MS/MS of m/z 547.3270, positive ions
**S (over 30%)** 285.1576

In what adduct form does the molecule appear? [2M+Na]+. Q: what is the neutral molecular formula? C15H22N2O2. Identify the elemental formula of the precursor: C30H44N4NaO4+. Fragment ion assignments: 285.1576 C15H22N2NaO2+. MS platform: Bruker timsTOF Pro 2. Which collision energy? 60 eV. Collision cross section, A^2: 248.2.
